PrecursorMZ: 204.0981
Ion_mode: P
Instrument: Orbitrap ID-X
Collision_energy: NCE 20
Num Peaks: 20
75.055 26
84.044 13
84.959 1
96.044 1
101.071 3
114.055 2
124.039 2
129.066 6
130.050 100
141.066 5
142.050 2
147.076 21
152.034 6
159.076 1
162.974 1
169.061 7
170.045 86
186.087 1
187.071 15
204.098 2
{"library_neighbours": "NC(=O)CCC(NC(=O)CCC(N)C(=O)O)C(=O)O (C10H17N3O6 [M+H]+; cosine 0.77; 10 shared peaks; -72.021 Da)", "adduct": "[M+H]+", "formula": "C7H13N3O4", "fragments": "187.071 C7H11N2O4+; 170.045 C7H8NO4+; 169.061 C7H9N2O3+; 152.034 C7H6NO3+; 147.076 C5H11N2O3+; 130.050 C5H8NO3+; 84.044 C4H6NO+; 75.055 C2H7N2O+", "neutral_losses": "H3N (ammonia) to 187.071; C5H7NO3 (pyroglutamic acid) to 75.055", "rdbe": "3", "groups": "carboxylic acid; amide; primary amine", "smiles": "NCC(=O)NC(CCC(N)=O)C(=O)O", "name": "Glycyl-l-glutamine"}
